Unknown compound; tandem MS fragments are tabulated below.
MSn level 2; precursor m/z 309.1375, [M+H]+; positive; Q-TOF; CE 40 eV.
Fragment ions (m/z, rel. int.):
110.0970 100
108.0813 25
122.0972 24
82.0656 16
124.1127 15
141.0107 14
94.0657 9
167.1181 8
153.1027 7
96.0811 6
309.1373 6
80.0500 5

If [M+H]+ is correct, the neutral compound is 309.1375 - 1.0073 = 308.1302 Da.
Formula: C16H21ClN2O2, +3.5 ppm, RDBE 7 (one of 36 candidates at 10 ppm).
Here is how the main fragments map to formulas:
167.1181 C9H15N2O+, loss of C7H7ClO
153.1027 C8H13N2O+, loss of C8H9ClO
141.0107 C7H6ClO+, loss of C9H16N2O
124.1127 C8H14N+, loss of C8H8ClNO2
122.0972 C8H12N+, loss of C8H10ClNO2
110.0970 C7H12N+, loss of C9H10ClNO2
108.0813 C7H10N+, loss of C9H12ClNO2
94.0657 C6H8N+, loss of C10H14ClNO2
82.0656 C5H8N+, loss of C11H14ClNO2
Substructures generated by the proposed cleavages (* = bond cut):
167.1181 *C(=O)NCC1CCN(C2CC2)C1
141.0107 *COc1ccc(Cl)cc1
124.1127 *CC1CCN(C2CC2)C1
122.0972 *CC1CCN(C2CC2)C1
In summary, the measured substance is c1cc(OCC(=O)NCC2CCN(C3CC3)C2)ccc1Cl, of composition C16H21ClN2O2.
